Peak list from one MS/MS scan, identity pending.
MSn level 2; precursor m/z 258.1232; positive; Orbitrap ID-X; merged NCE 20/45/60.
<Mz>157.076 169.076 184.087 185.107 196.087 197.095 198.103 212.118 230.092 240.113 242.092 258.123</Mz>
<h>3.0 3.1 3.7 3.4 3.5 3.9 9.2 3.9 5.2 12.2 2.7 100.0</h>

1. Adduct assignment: [M+H]+
2. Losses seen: H2O (water) to 240.113, C2H4 (ethylene) to 230.092, CH2O2 (formic acid (or H2O + CO)) to 212.118, C3H6O2 (C3H6O2 (methyl acetate or propionic acid)) to 184.087
3. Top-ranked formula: C14H15N3O2
4. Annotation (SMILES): Cn1nc(C2CC2)c2c(C(=O)O)cc(C3CC3)nc21
